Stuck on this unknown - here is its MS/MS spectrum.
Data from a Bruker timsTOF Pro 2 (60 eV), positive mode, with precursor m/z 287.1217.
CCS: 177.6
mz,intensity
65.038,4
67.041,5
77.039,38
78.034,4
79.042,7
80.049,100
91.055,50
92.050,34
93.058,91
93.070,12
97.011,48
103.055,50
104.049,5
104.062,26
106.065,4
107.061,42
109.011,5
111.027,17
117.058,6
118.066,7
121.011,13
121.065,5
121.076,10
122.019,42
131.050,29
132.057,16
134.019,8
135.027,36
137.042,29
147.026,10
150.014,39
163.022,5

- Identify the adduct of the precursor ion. [M+H]+
- Formula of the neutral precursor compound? C16H18N2OS
- Annotation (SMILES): Cc1ccc(C2CC2C(=O)N(C)Cc2ccncc2)s1
